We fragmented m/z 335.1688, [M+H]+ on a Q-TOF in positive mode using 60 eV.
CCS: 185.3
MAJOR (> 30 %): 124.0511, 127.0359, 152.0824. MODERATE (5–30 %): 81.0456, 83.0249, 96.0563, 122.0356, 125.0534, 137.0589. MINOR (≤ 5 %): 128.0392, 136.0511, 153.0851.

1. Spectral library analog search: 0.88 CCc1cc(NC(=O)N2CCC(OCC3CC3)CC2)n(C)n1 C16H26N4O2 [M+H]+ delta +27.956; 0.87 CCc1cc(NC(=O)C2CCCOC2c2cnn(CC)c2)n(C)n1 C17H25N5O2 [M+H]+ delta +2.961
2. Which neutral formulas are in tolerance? C16H27FO4S (+0.3 ppm), C17H20F2N4O (+3.0 ppm), C15H26O8 (-3.7 ppm), C8H24ClFN8O3 (-8.6 ppm); 36 CHNOPSFCl formulas within 10 ppm
3. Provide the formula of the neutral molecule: C17H20F2N4O
4. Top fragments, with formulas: 152.0824 C7H10N3O+, 137.0589 C6H7N3O+, 136.0511 C6H6N3O+, 127.0359 C7H5F2+, 124.0511 C5H6N3O+, 122.0356 C5H4N3O+, 83.0249 C3H3N2O+
5. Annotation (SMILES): CCc1cc(NC(=O)N2CCC(c3c(F)cccc3F)C2)n(C)n1
